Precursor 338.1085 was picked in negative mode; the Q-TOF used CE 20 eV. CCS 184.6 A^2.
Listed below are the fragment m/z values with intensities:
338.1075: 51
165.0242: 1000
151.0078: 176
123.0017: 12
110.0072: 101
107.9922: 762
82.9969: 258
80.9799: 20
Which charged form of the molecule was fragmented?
[M-H]-
Suggest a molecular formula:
C17H17N5OS
In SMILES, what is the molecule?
O=C(Cn1nnc(-c2cccs2)n1)NC1CCCc2ccccc21
